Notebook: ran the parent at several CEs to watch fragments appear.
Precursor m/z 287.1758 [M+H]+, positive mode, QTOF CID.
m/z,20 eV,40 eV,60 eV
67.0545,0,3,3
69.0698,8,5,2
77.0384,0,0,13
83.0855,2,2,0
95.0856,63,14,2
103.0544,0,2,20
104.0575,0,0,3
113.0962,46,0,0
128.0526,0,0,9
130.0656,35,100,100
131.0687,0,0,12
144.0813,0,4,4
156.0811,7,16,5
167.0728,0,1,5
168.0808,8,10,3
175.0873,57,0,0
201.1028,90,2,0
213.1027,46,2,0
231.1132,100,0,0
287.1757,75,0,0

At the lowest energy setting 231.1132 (C13H15N2O2+) is the base peak; at the highest, 130.0656 (C9H8N+) is.
1. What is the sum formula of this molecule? C17H22N2O2
2. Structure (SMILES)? O=C(Cn1ccc2ccccc21)NC1CCOC(C)(C)C1
3. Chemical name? N-(2,2-dimethyltetrahydro-2H-pyran-4-yl)-2-(1H-indol-1-yl)acetamide
